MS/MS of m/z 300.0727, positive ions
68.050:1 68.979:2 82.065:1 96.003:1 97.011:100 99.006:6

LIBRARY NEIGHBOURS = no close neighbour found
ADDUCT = [M+H]+
FORMULA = C13H17NO3S2
FRAGMENTS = 97.011 C5H5S+
GROUPS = amide, sulfone, thiophene
SMILES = s1cccc1CC(=O)N(C1CC1)C1CCS(=O)(=O)C1
INSTRUMENT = Bruker timsTOF Pro 2
COLLISION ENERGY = 60 eV
CCS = 161.9
